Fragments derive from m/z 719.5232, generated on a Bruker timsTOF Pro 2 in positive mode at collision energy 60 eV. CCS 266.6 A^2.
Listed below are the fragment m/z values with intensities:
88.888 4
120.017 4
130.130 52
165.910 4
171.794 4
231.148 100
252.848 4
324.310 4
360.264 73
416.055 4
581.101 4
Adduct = [2M+H]+
Formula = C21H33N3O2
Precursor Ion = C42H67N6O4+
Fragments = 360.264 C21H34N3O2+, 231.148 C14H19N2O+
Rdbe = 7
Smiles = CCC1(CO)CCCN1C(=O)NCC1CCN(Cc2ccccc2)CC1
